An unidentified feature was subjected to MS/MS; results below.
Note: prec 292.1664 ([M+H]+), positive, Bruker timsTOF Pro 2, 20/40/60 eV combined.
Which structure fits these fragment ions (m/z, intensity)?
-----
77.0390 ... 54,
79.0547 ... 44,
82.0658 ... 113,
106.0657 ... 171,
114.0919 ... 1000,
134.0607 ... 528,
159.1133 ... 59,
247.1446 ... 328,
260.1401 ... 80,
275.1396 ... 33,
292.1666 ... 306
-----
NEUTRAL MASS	291.1583
FRAGMENTS	247.1446 C14H19N2O2+, 134.0607 C8H8NO+, 114.0919 C6H12NO+, 106.0657 C7H8N+, 82.0658 C5H8N+
FORMULA	C15H21N3O3
SMILES	COCC1(C(N)=O)CCCN1C(=O)Cc1ccc(C)nc1
